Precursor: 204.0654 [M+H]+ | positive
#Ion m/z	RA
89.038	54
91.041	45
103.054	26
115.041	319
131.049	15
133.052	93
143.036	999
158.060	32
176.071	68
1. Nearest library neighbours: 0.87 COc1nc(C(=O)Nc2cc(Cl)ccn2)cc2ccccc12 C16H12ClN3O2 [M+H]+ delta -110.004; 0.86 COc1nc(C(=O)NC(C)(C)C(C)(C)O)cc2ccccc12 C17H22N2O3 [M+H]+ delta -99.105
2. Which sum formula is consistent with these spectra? C11H9NO3
3. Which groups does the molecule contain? carboxylic acid; methoxy; benzene ring; pyridine
4. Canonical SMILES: C(=O)(O)c1cc2ccccc2c(OC)n1
5. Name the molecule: 1-methoxyisoquinoline-3-carboxylic acid
6. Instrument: Orbitrap ID-X
7. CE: 60% (normalized)
